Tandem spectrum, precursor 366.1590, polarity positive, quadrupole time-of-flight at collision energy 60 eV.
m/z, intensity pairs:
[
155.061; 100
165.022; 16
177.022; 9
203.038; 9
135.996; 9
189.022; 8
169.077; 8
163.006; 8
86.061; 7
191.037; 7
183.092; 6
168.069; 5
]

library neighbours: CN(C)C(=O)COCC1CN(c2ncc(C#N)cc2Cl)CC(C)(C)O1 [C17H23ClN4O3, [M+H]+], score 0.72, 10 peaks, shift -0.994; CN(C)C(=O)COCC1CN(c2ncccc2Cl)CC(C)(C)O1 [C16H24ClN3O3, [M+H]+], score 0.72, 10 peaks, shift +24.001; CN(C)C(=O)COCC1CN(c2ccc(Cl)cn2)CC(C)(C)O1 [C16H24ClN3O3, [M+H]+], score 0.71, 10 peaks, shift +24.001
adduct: [M+H]+
formula: C18H24ClN3O3
fragments: 177.022 C9H6ClN2+; 165.022 C8H6ClN2+; 155.061 C10H7N2+
smiles: CN(C)C(=O)COCC1CN(c2ccc(C#N)c(Cl)c2)CC(C)(C)O1
